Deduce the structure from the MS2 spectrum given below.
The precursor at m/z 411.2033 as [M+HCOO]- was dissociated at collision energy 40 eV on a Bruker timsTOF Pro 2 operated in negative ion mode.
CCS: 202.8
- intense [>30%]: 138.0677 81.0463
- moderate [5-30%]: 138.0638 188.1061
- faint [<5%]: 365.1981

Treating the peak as [M+HCOO]- leaves a neutral of 411.2033 - 44.9982 = 366.2051 Da.
Elemental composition C21H26N4O2 (-1.3 ppm, RDBE 11), picked from 39 formulas within 10 ppm.
Main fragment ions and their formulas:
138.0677 C6H8N3O-, loss of C16H19NO3
81.0463 C4H5N2-, loss of C18H22N2O4
Pretty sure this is rac-N-(1-{2-[(1R,2R)-2-benzylcyclopropyl]acetyl}azetidin-3-yl)-N,3-dimethyl-1H-pyrazole-5-carboxamide, C21H26N4O2, SMILES Cc1cc(C(=O)N(C)C2CN(C(=O)CC3CC3Cc3ccccc3)C2)[nH]n1.
